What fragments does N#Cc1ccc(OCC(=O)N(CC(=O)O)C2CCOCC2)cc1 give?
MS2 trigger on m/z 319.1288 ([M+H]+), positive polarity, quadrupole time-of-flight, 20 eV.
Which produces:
67.0561: 5
85.0656: 36
88.0398: 4
114.0914: 3
132.0446: 11
160.0957: 3
161.0715: 6
189.0666: 100
201.0661: 6
217.0614: 34
235.0723: 81
274.1180: 6
319.1307: 12
